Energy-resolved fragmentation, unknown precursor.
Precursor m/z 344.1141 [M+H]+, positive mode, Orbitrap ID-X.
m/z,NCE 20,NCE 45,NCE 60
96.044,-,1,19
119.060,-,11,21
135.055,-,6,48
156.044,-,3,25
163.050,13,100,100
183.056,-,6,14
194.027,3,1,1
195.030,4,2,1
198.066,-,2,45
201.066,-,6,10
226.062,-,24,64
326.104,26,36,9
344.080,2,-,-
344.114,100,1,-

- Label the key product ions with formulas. 326.104 C19H12N5O+, 226.062 C12H8N3O2+, 198.066 C11H8N3O+, 183.056 C11H7N2O+, 119.060 C7H7N2+
- Formula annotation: C19H13N5O2
- Please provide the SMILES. O=C(Nc1ccc2nc(-c3ccco3)[nH]c2c1)c1cccn2ccnc12
